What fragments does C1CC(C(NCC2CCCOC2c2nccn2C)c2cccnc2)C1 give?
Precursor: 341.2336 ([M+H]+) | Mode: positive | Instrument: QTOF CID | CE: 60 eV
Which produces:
tall, >30%: 92.0498 [C6H6N+]	117.0576 [C8H7N+]	167.1183 [C9H15N2O+]
medium, 5-30%: 107.0607 [C6H7N2+]	118.0651 [C8H8N+]	121.0764 [C7H9N2+]	122.0841 [C7H10N2+]	130.0655 [C9H8N+]
